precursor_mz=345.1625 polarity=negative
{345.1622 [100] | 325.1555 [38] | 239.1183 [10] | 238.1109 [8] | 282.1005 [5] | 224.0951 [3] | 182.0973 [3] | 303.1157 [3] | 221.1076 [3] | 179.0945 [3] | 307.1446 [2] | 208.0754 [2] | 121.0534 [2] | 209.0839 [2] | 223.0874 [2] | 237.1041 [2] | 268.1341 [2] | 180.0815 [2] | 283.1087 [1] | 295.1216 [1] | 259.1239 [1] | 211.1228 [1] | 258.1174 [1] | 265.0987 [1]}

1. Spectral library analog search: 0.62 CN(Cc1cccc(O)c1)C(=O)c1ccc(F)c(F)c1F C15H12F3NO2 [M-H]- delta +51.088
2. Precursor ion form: [M-H]-
3. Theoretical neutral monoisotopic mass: 346.1693
4. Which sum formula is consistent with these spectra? C19H23FN2O3
5. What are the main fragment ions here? 325.1555 C19H21N2O3-, 239.1183 C15H15N2O-, 238.1109 C15H14N2O-
6. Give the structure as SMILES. O(C(=O)c1c(C)[nH]c(C(=O)N(C)Cc2ccccc2F)c1C)C(C)C
7. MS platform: Bruker timsTOF Pro 2
8. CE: stepped 20/40/60 eV
9. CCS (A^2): 187.9
